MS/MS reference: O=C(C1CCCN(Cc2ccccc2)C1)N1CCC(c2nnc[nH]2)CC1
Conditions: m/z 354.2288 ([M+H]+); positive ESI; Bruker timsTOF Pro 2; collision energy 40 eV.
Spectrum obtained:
[354.2300, 330](C20H28N5O+)  [243.1614, 38]  [202.1236, 934](C13H16NO+)  [200.1081, 46](C13H14NO+)  [179.0937, 36](C8H11N4O+)  [174.1287, 999](C12H16N+)  [153.1146, 162](C7H13N4+)  [151.0984, 32](C7H11N4+)  [136.0876, 27](C7H10N3+)  [134.0972, 131](C9H12N+)  [110.0608, 30](C6H8NO+)  [91.0553, 770](C7H7+).
Ion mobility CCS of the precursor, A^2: 190.7
